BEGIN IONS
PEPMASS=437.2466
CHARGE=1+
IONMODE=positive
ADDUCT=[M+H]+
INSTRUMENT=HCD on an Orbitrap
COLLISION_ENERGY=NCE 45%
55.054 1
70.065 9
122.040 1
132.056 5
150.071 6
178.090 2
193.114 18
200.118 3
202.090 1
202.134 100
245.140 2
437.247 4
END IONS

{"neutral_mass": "436.2387", "precursor_ion": "C24H30FN6O+", "fragments": "193.114 C11H14FN2+; 150.071 C9H9FN+; 132.056 C7H6N3+; 70.065 C4H8N+", "formula": "C24H29FN6O", "rdbe": "13", "groups": "tertiary amine, aniline nitrogen, benzene ring, pyridine, piperidine, piperazine, aryl fluoride", "smiles": "CC1CCN(c2ccc(-c3noc(CN4CCN(c5ccccc5F)CC4)n3)cn2)CC1"}
